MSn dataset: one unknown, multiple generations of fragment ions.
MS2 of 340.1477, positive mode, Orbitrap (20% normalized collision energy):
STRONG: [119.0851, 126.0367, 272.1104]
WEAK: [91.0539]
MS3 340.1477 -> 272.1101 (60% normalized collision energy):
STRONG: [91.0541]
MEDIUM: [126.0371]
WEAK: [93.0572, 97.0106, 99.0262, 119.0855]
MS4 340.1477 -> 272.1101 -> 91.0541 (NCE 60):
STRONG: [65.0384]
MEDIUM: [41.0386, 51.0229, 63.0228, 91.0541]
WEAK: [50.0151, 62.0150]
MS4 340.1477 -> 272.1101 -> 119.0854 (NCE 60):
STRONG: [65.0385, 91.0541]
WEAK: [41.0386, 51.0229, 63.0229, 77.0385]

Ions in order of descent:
C19H22N3OS+ -(C3H4N2)-> C16H18NOS+ -(C9H11NOS)-> C7H7+
C19H22N3OS+ -(C3H4N2)-> C16H18NOS+ -(C7H7NOS)-> C9H11+
Fragmented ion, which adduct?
[M+H]+
What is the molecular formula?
C19H21N3OS
Canonical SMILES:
CCC(C(=O)NCC(c1ccsc1)n1cccn1)c1ccccc1
